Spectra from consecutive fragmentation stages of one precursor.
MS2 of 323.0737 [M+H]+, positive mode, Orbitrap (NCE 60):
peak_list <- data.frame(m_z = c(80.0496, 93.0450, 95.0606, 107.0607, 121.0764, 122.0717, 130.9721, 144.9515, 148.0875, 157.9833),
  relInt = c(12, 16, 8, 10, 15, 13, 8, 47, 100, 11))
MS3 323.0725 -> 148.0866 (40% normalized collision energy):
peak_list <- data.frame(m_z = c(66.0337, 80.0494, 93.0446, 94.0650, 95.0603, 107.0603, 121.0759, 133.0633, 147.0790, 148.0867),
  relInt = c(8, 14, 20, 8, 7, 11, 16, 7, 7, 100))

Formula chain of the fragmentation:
C14H16ClN4OS+ -(C6H6ClNOS)-> C8H10N3+
Formula	C14H15ClN4OS
Smiles	Cc1ccc(N2CC(N(C)C(=O)c3ccc(Cl)s3)C2)nn1
Name	5-chloro-N-methyl-N-[1-(6-methylpyridazin-3-yl)azetidin-3-yl]thiophene-2-carboxamide
